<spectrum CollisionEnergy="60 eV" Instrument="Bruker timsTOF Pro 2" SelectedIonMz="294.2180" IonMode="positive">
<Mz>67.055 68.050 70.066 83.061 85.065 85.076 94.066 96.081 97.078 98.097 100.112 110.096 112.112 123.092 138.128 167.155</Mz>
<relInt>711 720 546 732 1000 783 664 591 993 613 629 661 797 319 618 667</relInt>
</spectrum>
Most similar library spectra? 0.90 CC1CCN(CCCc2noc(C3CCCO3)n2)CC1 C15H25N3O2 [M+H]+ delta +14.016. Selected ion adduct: [M+H]+. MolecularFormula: C16H27N3O2. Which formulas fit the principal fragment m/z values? 112.112 C7H14N+, 97.078 C5H9N2+, 94.066 C6H8N+, 85.076 C4H9N2+, 85.065 C5H9O+, 83.061 C4H7N2+, 68.050 C4H6N+, 67.055 C5H7+. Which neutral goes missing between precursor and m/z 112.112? C9H14N2O2. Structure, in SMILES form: CC1CCN(CCCc2noc(C3CCC(C)O3)n2)CC1. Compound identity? 4-methyl-1-{3-[5-(5-methyloxolan-2-yl)-1,2,4-oxadiazol-3-yl]propyl}piperidine.
